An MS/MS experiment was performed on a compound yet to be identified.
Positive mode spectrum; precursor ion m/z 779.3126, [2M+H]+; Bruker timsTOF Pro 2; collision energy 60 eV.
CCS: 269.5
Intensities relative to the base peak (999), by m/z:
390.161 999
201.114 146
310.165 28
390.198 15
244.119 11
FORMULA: C18H23N5O3S
GROUPS: sulfone, urea, benzene ring
SMILES: CS(=O)(=O)CC1(CNC(=O)N2CCn3c(nnc3-c3ccccc3)C2)CC1
